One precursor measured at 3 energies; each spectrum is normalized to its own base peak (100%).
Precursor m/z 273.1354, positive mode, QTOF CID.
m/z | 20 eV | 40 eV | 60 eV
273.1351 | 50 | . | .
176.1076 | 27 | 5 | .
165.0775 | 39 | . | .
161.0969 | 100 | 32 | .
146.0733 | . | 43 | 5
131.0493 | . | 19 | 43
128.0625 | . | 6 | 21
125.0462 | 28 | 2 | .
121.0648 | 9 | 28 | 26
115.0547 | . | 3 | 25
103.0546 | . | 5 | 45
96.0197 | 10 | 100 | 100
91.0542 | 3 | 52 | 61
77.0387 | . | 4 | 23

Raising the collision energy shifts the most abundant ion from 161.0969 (C11H13O+) to 96.0197 (C3H2N3O+).
- Which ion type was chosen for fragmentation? [M+H]+
- Exercise: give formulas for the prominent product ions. 176.1076 C11H14NO+, 165.0775 C7H9N4O+, 161.0969 C11H13O+, 131.0493 C9H7O+, 128.0625 C10H8+, 125.0462 C4H5N4O+, 121.0648 C8H9O+, 115.0547 C9H7+
- Elemental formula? C14H16N4O2
- Structure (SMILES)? COc1ccccc1C1CCN(C(=O)c2c[nH]nn2)C1
